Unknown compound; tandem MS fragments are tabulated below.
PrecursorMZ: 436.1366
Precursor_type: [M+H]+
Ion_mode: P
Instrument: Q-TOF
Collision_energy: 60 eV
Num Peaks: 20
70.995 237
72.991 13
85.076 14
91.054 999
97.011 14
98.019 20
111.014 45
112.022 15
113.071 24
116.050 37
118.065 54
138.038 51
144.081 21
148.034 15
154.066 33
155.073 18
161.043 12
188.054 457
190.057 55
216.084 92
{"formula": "C20H25N3O4S2", "smiles": "CC(=O)N1CCN(C(=O)C(C)S(=O)(=O)Cc2csc(Cc3ccccc3)n2)CC1"}
